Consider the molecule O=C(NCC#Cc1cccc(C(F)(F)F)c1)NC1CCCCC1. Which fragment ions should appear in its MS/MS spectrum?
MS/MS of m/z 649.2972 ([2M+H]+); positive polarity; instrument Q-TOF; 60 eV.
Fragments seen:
30-100%	200.0687 [C10H9F3N+]	201.0526	243.0745 [C11H10F3N2O+]	325.1521 [C17H20F3N2O+]
5-30%	73.0399 [C2H5N2O+]	83.0860 [C6H11+]
0-5%	125.1073 [C7H13N2+]
CCS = 255.9
